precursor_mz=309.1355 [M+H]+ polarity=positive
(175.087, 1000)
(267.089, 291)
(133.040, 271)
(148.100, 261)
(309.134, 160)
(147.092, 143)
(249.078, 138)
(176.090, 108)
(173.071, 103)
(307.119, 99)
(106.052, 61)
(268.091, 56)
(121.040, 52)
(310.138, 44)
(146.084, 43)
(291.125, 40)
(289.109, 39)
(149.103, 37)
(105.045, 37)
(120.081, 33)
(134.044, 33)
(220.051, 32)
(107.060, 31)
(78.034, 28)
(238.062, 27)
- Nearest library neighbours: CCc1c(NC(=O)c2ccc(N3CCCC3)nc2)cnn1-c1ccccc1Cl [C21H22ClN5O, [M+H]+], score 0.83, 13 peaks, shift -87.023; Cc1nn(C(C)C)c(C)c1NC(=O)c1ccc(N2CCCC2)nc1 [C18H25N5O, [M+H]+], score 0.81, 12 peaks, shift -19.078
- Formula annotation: C17H16N4O2
- The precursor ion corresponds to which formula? C17H17N4O2+
- Number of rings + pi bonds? 12
- What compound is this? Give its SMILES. N#Cc1ccc(O)c(NC(=O)c2ccc(N3CCCC3)nc2)c1
- Instrument: Bruker timsTOF Pro 2
- Energy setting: 40 eV
- CCS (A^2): 183.9
